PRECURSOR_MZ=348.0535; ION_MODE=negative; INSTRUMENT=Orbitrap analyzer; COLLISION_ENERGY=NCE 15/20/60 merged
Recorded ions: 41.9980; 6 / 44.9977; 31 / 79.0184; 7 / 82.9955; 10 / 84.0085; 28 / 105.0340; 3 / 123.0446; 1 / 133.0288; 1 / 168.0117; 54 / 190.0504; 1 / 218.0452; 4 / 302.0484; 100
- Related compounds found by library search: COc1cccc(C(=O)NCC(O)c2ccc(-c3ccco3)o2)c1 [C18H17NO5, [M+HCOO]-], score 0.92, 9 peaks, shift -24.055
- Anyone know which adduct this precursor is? [M+HCOO]-
- Possible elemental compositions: C16H6FN5O (-1.1 ppm), C10H11ClF5N3 (-2.9 ppm), C9H18ClNO6S (+3.2 ppm), C12H15Cl2N3O2 (+3.8 ppm), C15H13NO4S (-4.1 ppm); 27 CHNOPSFCl formulas within 5 ppm
- Predicted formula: C15H13NO4S
- Give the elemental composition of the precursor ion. C16H14NO6S-
- Which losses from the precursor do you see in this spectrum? CH2O2 (formic acid from the adduct) to 302.0484
- Notable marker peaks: 41.9980 = cyanate
- Proposed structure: O=C(NCC(O)c1ccc(-c2ccco2)o1)c1cccs1
